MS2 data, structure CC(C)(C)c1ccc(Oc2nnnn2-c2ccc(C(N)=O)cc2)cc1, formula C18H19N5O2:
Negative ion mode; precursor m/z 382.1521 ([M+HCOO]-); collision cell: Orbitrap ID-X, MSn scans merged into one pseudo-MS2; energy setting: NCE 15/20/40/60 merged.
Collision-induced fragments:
41.9982 ... 99; 44.9976 ... 999; 116.0376 ... 47; 159.0437 ... 31; 292.1082 ... 37; 308.1401 ... 45; 336.1466 ... 344
